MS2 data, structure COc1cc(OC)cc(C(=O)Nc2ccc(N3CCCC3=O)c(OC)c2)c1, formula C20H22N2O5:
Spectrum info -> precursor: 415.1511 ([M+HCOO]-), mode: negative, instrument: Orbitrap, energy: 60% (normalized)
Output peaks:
strong (>30%): 95.0133 122.0367 [C7H6O2-] 217.0610 [C11H9N2O3-]
medium (5-30%): 44.9977 162.0553 [C9H8NO2-] 284.0922 [C16H14NO4-] 297.0875 [C16H13N2O4-] 353.1135 [C19H17N2O5-]
